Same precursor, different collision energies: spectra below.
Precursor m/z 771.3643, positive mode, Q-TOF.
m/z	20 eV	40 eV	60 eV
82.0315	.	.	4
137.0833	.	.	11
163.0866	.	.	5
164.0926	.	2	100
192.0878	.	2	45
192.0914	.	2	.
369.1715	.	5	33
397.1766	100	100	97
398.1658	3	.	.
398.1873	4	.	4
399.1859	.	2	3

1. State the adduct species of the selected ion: [2M+Na]+
2. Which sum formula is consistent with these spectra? C18H23FN6O2
3. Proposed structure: Cc1nnnn1C(Cc1ccc(F)cc1)C(=O)N1CCC(CC(N)=O)CC1
4. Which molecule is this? 2-{1-[3-(4-fluorophenyl)-2-(5-methyl-1H-1,2,3,4-tetrazol-1-yl)propanoyl]piperidin-4-yl}acetamide
